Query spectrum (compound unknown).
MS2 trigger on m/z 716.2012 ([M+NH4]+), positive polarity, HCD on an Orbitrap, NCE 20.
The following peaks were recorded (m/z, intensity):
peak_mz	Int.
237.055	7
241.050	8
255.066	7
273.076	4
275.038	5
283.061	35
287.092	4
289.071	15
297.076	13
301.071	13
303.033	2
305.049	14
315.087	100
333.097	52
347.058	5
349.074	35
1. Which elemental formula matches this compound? C34H34O14S
2. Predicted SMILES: COC(=O)CC1CC2(SC34CC(CC(=O)OC)OC(C)C3(O)C(=O)c3c(O)cccc3C4=O)C(=O)c3cccc(O)c3C(=O)C2(O)C(C)O1
3. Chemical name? (-)-BE-52440A
